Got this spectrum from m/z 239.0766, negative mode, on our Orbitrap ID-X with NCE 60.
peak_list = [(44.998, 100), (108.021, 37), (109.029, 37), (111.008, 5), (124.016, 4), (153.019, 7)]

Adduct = [M+HCOO]-
Neutral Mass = 194.0790
Formula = C7H14O6
Precursor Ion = C8H15O8-
